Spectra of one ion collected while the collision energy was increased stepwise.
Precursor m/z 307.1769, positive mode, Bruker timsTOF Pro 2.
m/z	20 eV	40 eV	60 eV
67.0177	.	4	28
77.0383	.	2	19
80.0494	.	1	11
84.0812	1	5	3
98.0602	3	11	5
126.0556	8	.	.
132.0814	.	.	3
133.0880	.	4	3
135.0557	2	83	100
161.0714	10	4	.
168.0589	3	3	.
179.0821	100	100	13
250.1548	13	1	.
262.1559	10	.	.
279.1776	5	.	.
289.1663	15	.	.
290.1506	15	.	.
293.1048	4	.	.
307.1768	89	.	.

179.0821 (C9H11N2O2+) is most intense at low collision energy but is overtaken by 135.0557 (C7H7N2O+) at high collision energy.
Q: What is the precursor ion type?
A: [M+H]+
Q: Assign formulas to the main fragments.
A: 290.1506 C15H20N3O3+; 289.1663 C15H21N4O2+; 262.1559 C14H20N3O2+; 250.1548 C13H20N3O2+; 179.0821 C9H11N2O2+; 135.0557 C7H7N2O+; 98.0602 C5H8NO+; 80.0494 C5H6N+
Q: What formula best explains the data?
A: C15H22N4O3
Q: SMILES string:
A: CC1Cc2c(C(=O)N3CC(=O)NC(C)(C)C3)n[nH]c2C(C)O1
